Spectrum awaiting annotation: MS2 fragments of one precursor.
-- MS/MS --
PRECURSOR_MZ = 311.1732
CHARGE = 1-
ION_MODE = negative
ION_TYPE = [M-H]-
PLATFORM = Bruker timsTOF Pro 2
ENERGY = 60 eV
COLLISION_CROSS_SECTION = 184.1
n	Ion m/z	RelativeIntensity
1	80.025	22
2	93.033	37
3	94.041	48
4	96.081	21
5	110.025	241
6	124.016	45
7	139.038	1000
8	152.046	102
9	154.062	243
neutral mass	312.1798
precursor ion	C14H23N4O4-
fragments	154.062 C6H8N3O2-; 152.046 C6H6N3O2-; 110.025 C5H4NO2-; 94.041 C4H4N3-
formula	C14H24N4O4
rdbe	5
groups	ester, alcohol, methoxy, urea, pyrazole
smiles	COC(=O)c1cc(NC(=O)NC(CO)CC(C)(C)C)n(C)n1
